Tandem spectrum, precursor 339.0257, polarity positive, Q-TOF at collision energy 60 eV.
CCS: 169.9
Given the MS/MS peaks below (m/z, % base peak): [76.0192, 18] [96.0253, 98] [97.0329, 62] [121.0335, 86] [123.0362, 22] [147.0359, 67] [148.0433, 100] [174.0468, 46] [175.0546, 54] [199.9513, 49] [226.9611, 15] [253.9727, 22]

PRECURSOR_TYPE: [M+H]+
Q: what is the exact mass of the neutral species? 338.0179
Report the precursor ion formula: C13H13BrFN4O+
What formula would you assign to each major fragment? 253.9727 C9H6BrFN3+, 174.0468 C9H5FN3+, 147.0359 C8H4FN2+, 97.0329 C5H4FN+, 96.0253 C5H3FN+
What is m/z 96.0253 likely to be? C5H3FN+
Seeing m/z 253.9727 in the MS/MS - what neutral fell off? C4H7NO
Determine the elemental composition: C13H12BrFN4O
IHD? 9
What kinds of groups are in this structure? amide, pyridine, pyrazole, aryl fluoride, aryl bromide
Structure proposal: O=C(Cn1cc(Br)c(-c2ccc(F)cn2)n1)NC1CC1
Title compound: 2-[4-bromo-3-(5-fluoropyridin-2-yl)-1H-pyrazol-1-yl]-N-cyclopropylacetamide
